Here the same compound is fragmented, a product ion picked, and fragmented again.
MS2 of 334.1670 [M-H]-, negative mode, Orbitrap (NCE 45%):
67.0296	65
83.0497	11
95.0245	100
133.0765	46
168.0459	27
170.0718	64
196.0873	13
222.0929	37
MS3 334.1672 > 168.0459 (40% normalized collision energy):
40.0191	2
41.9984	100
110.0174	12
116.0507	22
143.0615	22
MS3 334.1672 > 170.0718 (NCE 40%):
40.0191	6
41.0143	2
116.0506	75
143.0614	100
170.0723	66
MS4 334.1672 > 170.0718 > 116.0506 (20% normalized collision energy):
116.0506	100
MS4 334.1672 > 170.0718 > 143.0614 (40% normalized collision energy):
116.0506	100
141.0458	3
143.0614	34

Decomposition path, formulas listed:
C19H20N5O- -(C9H12N2O)-> C10H8N3- -(C2H2N2)-> C8H6N-
C19H20N5O- -(C9H12N2O)-> C10H8N3- -(CHN)-> C9H7N2-
What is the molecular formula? C19H21N5O. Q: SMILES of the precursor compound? OC(c1ncc[nH]1)C1CCN(c2cnc(-c3ccccc3)cn2)CC1.
